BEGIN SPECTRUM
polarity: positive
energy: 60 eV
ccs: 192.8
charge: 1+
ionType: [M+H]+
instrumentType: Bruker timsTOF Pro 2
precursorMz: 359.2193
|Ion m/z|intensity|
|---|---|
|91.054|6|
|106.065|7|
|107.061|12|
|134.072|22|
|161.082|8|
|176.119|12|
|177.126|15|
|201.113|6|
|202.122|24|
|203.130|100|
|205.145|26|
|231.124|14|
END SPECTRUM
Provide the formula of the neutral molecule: C18H26N6O2
MS2 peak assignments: 231.124 C12H15N4O+; 205.145 C11H17N4+; 203.130 C11H15N4+; 201.113 C11H13N4+; 176.119 C10H14N3+; 161.082 C8H9N4+; 134.072 C7H8N3+; 107.061 C6H7N2+
What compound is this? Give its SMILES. NC(=O)C1CCC(NC(=O)N2CCc3nnc(N4CCCC4)cc3C2)C1
